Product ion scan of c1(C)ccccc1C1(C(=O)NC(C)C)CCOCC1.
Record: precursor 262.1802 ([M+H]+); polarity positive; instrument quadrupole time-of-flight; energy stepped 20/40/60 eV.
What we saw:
Major [>30%] at m/z 105.0706	131.0865	175.1128	262.1809.
Moderate [5-30%] at m/z 91.0549	115.0550	117.0708	119.0863	129.0708	130.0781	141.0705	142.0786	145.1020	157.1024.
Minor [<5%] at m/z 83.0496	98.0609	103.0548	128.0631	140.1079	147.0811.
Ion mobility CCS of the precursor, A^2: 155.1
